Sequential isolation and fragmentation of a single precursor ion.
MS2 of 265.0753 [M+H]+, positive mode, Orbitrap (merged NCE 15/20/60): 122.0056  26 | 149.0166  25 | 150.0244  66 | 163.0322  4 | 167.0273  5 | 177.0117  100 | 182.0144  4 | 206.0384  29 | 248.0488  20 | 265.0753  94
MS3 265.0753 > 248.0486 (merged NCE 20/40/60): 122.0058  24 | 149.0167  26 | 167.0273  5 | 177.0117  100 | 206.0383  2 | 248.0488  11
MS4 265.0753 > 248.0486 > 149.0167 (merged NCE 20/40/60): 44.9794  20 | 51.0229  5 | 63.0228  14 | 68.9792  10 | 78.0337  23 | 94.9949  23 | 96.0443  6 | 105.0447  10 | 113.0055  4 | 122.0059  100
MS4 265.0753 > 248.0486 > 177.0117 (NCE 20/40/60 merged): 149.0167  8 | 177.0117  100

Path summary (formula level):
C11H13N4O2S+ -(H3N)-> C11H10N3O2S+ -(C4H5NO2)-> C7H5N2S+
C11H13N4O2S+ -(H3N)-> C11H10N3O2S+ -(C3H5NO)-> C8H5N2OS+
Give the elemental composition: C11H12N4O2S. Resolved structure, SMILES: C(N)(=O)CCNC(=O)c1ccc2nc(N)sc2c1.
